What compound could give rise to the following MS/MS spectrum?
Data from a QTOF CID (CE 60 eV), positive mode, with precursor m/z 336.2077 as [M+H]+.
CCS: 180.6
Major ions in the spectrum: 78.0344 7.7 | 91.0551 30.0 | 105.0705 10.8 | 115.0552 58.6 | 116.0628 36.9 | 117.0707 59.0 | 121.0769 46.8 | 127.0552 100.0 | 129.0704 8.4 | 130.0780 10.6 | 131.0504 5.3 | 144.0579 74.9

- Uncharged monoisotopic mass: 335.1998
- State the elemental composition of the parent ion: C21H26N3O+
- What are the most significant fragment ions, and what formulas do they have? 144.0579 C8H6N3+; 127.0552 C10H7+; 121.0769 C7H9N2+; 117.0707 C9H9+; 116.0628 C9H8+; 115.0552 C9H7+; 105.0705 C8H9+; 91.0551 C7H7+
- Interpret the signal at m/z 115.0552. C9H7+
- Seeing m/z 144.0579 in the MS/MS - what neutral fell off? C13H20O
- Any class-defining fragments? 91.0551 = benzyl/tropylium
- Anyone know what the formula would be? C21H25N3O
- Calculate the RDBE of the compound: 11
- Anyone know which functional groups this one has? amide, benzene ring, pyridine, piperazine
- Identify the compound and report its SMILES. CCc1ccccc1C1CC1C(=O)N1CCN(c2ccccn2)CC1
